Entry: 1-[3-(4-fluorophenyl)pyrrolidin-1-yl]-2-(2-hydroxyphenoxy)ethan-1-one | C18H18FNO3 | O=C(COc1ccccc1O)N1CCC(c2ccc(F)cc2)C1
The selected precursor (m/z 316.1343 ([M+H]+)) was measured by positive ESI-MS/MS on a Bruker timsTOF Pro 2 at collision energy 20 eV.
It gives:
85.053 = 5 (C4H7NO+) | 123.045 = 4 (C7H7O2+) | 136.069 = 2 (C9H9F+) | 148.069 = 5 (C10H9F+) | 149.076 = 9 (C10H10F+) | 166.103 = 15 (C10H13FN+) | 178.103 = 3 (C11H13FN+) | 192.082 = 10 (C11H11FNO+) | 206.098 = 4 (C12H13FNO+) | 207.106 = 60 (C12H14FNO+) | 316.135 = 100 (C18H19FNO3+)
